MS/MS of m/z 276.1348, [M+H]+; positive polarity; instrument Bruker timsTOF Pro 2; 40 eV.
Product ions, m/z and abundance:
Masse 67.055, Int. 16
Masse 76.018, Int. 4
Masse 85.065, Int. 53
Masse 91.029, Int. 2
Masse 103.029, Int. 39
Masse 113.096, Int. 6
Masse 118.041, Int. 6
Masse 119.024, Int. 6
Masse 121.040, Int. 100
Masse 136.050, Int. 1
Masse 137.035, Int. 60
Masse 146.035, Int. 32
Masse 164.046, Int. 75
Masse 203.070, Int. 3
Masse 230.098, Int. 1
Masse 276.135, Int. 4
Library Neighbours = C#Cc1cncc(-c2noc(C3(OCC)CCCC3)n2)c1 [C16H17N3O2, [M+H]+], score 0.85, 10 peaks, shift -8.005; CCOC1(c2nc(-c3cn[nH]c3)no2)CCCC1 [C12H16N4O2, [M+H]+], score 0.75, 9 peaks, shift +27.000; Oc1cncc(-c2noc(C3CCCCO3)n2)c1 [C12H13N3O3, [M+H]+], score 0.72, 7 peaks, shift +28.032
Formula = C14H17N3O3
Smiles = c1(-c2noc(C3(OCC)CCCC3)n2)ccnc(O)c1
